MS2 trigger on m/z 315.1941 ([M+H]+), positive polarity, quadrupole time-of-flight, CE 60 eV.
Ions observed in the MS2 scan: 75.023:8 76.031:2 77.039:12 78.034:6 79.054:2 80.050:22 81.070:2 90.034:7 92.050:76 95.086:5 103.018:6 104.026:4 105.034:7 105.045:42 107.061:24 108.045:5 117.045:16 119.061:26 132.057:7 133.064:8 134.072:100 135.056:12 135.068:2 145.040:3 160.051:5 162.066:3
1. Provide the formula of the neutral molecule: C16H22N6O
2. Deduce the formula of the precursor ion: C16H23N6O+
3. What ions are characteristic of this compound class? 105.034 = benzoyl, 77.039 = phenyl
4. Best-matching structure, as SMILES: CC1CC(C)CC(NC(=O)c2cccc(-n3nnnc3N)c2)C1
